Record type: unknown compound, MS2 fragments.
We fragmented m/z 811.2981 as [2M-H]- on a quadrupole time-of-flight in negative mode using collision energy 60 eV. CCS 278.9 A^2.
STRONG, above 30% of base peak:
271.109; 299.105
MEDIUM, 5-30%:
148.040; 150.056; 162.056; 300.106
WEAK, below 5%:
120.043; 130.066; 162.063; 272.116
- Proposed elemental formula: C23H22N2O5
- 2D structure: CC1Oc2ccccc2N(CC(=O)N(Cc2ccc(O)cc2)Cc2ccco2)C1=O
